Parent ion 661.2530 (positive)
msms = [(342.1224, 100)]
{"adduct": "[2M+Na]+", "formula": "C19H17N3O2", "fragments": "342.1224 C19H17N3NaO2+", "instrument": "Bruker timsTOF Pro 2", "collision_energy": "20 eV", "ccs": "252.7"}
